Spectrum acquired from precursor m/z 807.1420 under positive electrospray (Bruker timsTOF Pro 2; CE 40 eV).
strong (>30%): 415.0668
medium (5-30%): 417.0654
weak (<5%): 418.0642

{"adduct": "[2M+Na]+", "formula": "C20H16N4OS2"}
